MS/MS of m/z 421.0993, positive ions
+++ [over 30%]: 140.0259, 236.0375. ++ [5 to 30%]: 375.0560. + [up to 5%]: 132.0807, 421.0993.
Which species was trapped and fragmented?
[M+H]+
Chemical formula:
C20H21ClN2O4S
Which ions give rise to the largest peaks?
375.0560 C18H16ClN2O3S+; 236.0375 C11H10NO3S+; 140.0259 C7H7ClN+
So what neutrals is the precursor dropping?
C2H6O (ethanol) to 375.0560
Tentative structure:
CCOC(=O)c1c(NC(=O)C2CC(=O)N(c3ccc(Cl)cc3)C2)sc(C)c1C
Proper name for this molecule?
ethyl 2-({[1-(4-chlorophenyl)-5-oxopyrrolidin-3-yl]carbonyl}amino)-4,5-dimethylthiophene-3-carboxylate
Which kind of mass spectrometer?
Orbitrap ID-X
Energy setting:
20% (normalized)
